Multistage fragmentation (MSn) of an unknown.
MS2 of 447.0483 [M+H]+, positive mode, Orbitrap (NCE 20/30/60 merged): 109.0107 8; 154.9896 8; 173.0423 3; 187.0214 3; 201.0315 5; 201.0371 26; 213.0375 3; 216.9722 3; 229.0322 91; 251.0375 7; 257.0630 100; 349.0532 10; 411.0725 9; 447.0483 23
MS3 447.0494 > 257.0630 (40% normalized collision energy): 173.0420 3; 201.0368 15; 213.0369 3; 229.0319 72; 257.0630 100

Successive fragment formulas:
C22H20ClO4S2+ -(C7H7ClO2S)-> C15H13O2S+
Formula	C22H19ClO4S2
Class	Benzene and substituted derivatives / Benzenesulfonyl compounds
Smiles	CS(=O)(=O)c1ccc(C(=O)C2=C(Sc3ccccc3)C3CCC(C3)C2=O)c(Cl)c1
Name	Benzobicyclon
